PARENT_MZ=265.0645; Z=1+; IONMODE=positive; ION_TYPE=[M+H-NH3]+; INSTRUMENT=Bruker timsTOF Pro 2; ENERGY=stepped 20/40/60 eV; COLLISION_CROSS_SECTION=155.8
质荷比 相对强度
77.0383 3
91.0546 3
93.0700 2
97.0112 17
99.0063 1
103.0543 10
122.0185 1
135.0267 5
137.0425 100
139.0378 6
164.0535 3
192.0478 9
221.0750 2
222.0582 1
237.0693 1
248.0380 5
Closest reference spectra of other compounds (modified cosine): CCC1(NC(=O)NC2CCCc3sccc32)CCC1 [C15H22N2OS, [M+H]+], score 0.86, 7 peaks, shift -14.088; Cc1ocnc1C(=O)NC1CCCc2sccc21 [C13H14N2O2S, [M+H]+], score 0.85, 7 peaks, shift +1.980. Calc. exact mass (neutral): 281.0834. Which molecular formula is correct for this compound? C12H15N3O3S. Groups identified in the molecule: amide, thiophene. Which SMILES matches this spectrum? NC(=O)C(NC(=O)C1CCCc2sccc21)C(N)=O. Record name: 2-[(4,5,6,7-tetrahydro-1-benzothiophen-4-yl)formamido]propanediamide.
